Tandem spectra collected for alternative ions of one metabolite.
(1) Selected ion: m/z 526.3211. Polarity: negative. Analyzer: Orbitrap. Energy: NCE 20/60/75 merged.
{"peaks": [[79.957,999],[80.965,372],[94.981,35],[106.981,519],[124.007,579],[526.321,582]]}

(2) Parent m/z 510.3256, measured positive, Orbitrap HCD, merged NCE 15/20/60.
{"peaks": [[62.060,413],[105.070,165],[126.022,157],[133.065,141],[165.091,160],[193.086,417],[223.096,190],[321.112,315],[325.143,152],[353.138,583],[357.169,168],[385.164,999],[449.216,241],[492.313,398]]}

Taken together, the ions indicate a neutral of 527.3284 from 526.3211 as [M-H]-; 527.3289 from 510.3256 as [M+H-H2O]+.
Formula: C28H49NO6S
Fragments: from the [M-H]- precursor, 124.007 C2H6NO3S-, 106.981 C2H3O3S-, 94.981 CH3O3S-, 80.965 HO3S-, 79.957 O3S-
Name: Tauro-Obeticholic acid
Smiles: CCC1C(O)C2C3CCC(C(C)CCC(=O)NCCS(=O)(=O)O)C3(C)CCC2C2(C)CCC(O)CC12
